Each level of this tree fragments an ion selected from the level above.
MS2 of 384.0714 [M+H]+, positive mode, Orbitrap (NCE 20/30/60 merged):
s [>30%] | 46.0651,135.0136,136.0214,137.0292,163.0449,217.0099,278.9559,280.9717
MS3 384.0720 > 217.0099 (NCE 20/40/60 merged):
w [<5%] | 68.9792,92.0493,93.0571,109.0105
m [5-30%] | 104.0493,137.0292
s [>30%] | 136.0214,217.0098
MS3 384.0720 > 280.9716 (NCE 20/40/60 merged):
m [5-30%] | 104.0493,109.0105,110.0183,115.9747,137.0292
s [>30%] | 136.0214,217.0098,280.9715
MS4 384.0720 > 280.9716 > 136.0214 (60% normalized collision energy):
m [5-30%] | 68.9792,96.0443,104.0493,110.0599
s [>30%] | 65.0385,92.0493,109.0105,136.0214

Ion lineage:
C12H22N3O5S3+ -(C5H13NO3S)-> C7H9N2O2S2+
C12H22N3O5S3+ -(C5H13NO)-> C7H9N2O4S3+ -(H3NO4S2)-> C7H6NS+
So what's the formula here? C12H21N3O5S3. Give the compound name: Brinzolamide. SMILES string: CCNC1CN(CCCOC)S(=O)(=O)c2sc(S(N)(=O)=O)cc21.
